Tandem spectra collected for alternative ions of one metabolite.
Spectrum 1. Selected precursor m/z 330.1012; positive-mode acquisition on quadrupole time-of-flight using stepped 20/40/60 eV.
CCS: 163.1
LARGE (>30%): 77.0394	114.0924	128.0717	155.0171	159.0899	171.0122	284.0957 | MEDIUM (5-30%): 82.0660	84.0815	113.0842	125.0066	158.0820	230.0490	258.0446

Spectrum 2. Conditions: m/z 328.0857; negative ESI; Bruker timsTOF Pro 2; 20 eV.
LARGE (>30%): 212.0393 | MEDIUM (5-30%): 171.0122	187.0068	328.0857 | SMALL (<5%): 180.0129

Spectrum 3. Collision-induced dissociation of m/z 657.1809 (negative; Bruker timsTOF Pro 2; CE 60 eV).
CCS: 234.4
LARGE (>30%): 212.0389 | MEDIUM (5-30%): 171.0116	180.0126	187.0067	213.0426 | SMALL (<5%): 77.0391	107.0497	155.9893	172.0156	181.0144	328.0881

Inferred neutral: 329.0939 from 330.1012 as [M+H]+; 329.0930 from 328.0857 as [M-H]-; 329.0941 from 657.1809 as [2M-H]-
Chemical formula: C14H19NO6S. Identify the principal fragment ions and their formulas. from the [M+H]+ precursor, 284.0957 C13H18NO4S+; 159.0899 C7H13NO3+; 155.0171 C7H7O2S+; 128.0717 C6H10NO2+; 114.0924 C6H12NO+. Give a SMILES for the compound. COc1ccccc1S(=O)(=O)N1CC(C)(C)OCC1C(=O)O.
